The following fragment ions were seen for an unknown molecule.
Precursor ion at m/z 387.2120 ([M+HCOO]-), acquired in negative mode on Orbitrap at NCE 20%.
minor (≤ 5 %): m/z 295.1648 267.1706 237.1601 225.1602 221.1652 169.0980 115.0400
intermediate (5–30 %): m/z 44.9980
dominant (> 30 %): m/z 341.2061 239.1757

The [M+HCOO]- assignment implies a neutral mass of 387.2120 - 44.9982 = 342.2138 Da.
16 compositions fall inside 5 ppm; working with C17H30N2O5 (-4.9 ppm; RDBE 4).
Fragment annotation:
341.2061 C17H29N2O5-, loss of formic acid from the adduct (CH2O2)
239.1757 C13H23N2O2-, loss of C5H8O5
44.9980 CHO2-, loss of C17H30N2O5
The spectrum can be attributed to Aloxistatin, C17H30N2O5, CC(C)CCNC(=O)C(CC(C)C)NC(=O)C1OC1C(=O)OCC.
Which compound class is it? Organoheterocyclic compounds > Epoxides > Oxirane carboxylic acids and derivatives
